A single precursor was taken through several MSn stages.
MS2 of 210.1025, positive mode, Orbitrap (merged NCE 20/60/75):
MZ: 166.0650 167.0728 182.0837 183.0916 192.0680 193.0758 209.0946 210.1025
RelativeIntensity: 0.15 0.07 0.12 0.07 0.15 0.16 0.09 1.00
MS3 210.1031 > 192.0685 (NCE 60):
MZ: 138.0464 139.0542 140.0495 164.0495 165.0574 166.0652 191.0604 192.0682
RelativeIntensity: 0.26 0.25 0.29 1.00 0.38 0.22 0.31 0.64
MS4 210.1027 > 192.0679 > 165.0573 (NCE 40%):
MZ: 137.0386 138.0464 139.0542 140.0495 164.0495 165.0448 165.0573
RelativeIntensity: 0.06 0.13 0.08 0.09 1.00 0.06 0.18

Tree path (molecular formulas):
C13H12N3+ -(H4N)-> C13H8N2+ -(CHN)-> C12H7N+
Which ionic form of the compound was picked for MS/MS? [M+H]+
Chemical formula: C13H11N3
Predicted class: Organoheterocyclic compounds > Quinolines and derivatives > Benzoquinolines
Propose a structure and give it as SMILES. Nc1ccc2cc3ccc(N)cc3nc2c1
Identified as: Proflavine
